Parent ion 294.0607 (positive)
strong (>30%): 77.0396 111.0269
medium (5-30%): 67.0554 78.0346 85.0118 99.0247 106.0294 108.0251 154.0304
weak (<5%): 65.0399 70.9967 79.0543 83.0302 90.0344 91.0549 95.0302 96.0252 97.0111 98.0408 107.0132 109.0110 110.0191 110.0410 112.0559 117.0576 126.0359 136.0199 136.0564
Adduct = [M+H]+
Formula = C14H12FNO3S
Groups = carboxylic acid, amide, benzene ring, thiophene, aryl fluoride
Smiles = CC(C(=O)Nc1cc(C(=O)O)ccc1F)c1ccsc1
Instrument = Bruker timsTOF Pro 2
Collision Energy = 60 eV
